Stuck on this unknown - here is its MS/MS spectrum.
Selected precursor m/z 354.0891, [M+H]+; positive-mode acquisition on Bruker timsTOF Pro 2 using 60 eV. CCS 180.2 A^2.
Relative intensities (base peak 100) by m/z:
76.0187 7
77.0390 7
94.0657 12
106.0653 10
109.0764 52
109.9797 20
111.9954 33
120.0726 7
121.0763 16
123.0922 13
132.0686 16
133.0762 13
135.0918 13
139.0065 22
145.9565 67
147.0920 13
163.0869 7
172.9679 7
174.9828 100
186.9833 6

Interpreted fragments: 174.9828 C6H5Cl2N2+; 145.9565 C5H2Cl2N+; 109.0764 C6H9N2+. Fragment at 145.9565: C5H2Cl2N+. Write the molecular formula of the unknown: C15H17Cl2N5O. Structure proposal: Cc1c(C2CN(c3ncc(Cl)cc3Cl)CC2C(N)=O)cnn1C.
